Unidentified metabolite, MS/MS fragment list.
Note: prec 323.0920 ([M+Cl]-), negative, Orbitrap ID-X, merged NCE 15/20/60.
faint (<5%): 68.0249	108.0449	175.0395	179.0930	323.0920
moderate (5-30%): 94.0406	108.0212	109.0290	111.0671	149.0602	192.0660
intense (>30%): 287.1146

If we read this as [M+Cl]-, the neutral should be 323.0920 - 34.9694 = 288.1226 Da.
Candidates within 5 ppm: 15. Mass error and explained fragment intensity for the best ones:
C14H16N4O3 +1.2 ppm, 100%
C12H18F2N4S +2.0 ppm, 96%
C9H17ClN8O +4.2 ppm, 100%
C8H17N8O2P +4.8 ppm, 100%
Tie-break: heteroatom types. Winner C14H16N4O3 (+1.2 ppm, RDBE 9); runner-up C9H17ClN8O needs more element kinds.
Interpreting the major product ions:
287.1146 C14H15N4O3-, loss of hydrogen chloride (ClH)
192.0660 C10H10NO3-, loss of C4H6ClN3
179.0930 C8H11N4O-, loss of C6H5ClO2
111.0671 C4H7N4-, loss of C10H9ClO3
108.0449 C6H6NO-, loss of C8H10ClN3O2
94.0406 C4H4N3-, loss of C10H12ClNO3
Formula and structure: C14H16N4O3; CC(NC(=O)C1Oc2ccccc2OC1C)c1ncn[nH]1
WARNING: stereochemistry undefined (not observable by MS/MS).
